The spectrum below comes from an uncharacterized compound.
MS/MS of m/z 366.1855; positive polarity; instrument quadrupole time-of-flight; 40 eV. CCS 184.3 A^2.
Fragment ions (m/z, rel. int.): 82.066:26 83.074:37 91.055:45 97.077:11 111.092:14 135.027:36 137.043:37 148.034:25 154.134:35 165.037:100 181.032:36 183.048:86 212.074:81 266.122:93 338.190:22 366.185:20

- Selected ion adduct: [M+H]+
- Formula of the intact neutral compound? C18H27N3O3S
- Connectivity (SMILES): C1CC(N2CCNCC2=O)CN(S(=O)(=O)c2ccccc2C(C)C)C1
